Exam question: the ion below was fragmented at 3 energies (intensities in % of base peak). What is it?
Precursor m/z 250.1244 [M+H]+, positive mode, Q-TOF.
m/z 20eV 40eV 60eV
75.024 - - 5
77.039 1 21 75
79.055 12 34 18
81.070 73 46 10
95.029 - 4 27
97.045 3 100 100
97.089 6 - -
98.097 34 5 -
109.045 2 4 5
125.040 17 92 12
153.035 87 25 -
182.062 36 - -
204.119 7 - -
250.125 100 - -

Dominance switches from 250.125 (C14H17FNO2+) to 97.045 (C6H6F+) across the collision energy range.
1. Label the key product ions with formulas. 182.062 C9H9FNO2+; 153.035 C8H6FO2+; 125.040 C7H6FO+; 98.097 C6H12N+; 97.045 C6H6F+; 95.029 C6H4F+; 81.070 C6H9+; 79.055 C6H7+
2. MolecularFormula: C14H16FNO2
3. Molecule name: 2-(4-fluorophenyl)-2-{1-methyl-2-azabicyclo[2.1.1]hexan-2-yl}acetic acid
4. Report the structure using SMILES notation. c1cc(C(C(=O)O)N2CC3CC2(C)C3)ccc1F
